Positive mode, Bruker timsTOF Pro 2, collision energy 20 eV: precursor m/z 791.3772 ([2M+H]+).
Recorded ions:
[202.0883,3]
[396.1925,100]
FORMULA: C22H25N3O4
SMILES: CC1CC1C(=O)Nc1ccc(C(=O)NC2CCN(C(=O)c3ccco3)CC2)cc1
